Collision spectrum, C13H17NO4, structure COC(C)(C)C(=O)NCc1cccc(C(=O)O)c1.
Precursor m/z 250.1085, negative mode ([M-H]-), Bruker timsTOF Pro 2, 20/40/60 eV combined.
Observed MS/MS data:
-----
84.046:197 <C4H6NO->
116.072:360 <C5H10NO2->
174.092:23 <C11H12NO->
206.119:999 <C12H16NO2->
250.109:403 <C13H16NO4->
-----
CCS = 167.1
